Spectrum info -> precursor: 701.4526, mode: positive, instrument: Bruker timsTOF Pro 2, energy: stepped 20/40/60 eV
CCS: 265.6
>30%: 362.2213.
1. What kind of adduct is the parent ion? [2M+Na]+
2. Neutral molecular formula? C21H29N3O
3. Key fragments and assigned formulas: 362.2213 C21H29N3NaO+
